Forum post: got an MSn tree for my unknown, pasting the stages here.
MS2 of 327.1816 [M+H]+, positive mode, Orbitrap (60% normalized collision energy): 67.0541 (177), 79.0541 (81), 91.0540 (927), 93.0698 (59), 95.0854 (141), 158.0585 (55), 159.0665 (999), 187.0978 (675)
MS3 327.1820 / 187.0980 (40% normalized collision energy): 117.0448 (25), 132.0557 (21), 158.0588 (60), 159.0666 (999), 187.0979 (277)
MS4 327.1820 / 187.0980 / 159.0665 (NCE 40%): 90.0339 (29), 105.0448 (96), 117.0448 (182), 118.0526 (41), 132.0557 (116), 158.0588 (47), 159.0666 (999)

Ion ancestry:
C18H23N4O2+, minus C8H12O2 gives C10H11N4+, minus C2H4 gives C8H7N4+
- Neutral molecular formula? C18H22N4O2
- Suggested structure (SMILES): n1(CC)c(NC(=O)CCC2CCOCC2)nc2cc(C#N)ccc21
